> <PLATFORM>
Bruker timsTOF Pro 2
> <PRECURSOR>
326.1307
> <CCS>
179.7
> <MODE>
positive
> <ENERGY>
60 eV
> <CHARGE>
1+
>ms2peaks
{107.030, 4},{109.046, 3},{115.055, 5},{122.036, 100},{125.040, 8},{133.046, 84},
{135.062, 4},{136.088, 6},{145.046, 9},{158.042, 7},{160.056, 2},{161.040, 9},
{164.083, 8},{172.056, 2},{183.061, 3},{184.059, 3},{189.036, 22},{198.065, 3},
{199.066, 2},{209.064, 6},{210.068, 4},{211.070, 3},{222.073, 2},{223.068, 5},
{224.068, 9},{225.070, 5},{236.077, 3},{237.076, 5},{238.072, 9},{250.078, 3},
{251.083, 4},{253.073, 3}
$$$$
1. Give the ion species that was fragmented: [M+H]+
2. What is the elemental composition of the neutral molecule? C18H16FN3O2
3. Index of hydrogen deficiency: 12
4. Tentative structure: O=C(Nc1cc2n(n1)CCCC2)c1occc1-c1ccc(F)cc1
